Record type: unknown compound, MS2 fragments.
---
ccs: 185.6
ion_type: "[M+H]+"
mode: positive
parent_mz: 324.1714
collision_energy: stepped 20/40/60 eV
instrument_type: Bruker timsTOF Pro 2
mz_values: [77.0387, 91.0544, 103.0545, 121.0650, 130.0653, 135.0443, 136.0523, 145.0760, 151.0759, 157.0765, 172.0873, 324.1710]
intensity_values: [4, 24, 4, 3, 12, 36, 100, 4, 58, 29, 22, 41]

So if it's [M+H]+, the molecule itself is 324.1714 - 1.0073 = 323.1641 Da.
Elemental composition C19H21N3O2 (+2.3 ppm, RDBE 11), picked from 28 formulas within 10 ppm.
Product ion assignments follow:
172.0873 C10H10N3+, loss of C9H12O2
157.0765 C10H9N2+, loss of C9H13NO2
151.0759 C9H11O2+, loss of C10H11N3
135.0443 C8H7O2+, loss of C11H15N3
130.0653 C9H8N+, loss of C10H14N2O2
103.0545 C8H7+, loss of C11H15N3O2
91.0544 C7H7+, loss of C12H15N3O2; benzyl/tropylium
Substructures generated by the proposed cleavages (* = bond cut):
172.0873 *NCc1ccc(-n2ccnc2)cc1
157.0765 *Cc1ccc(-n2ccnc2)cc1
151.0759 *Cc1cccc(OC)c1OC
135.0443 *c1cccc(OC)c1OC
The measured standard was [(2,3-dimethoxyphenyl)methyl]({[4-(1H-imidazol-1-yl)phenyl]methyl})amine (C19H21N3O2), SMILES c1cc(CNCc2ccc(-n3ccnc3)cc2)c(OC)c(OC)c1.
